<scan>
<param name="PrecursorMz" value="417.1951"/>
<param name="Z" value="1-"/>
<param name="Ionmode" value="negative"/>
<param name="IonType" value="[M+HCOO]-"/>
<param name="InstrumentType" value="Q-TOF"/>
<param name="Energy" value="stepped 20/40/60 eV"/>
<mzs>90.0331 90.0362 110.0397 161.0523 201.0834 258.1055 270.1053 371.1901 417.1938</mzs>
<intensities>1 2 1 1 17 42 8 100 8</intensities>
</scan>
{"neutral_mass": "372.1962", "formula": "C20H25FN4O2", "smiles": "CN1C(=O)CC(CNC(=O)C(C)(C)C)C1c1cnn(-c2ccc(F)cc2)c1"}
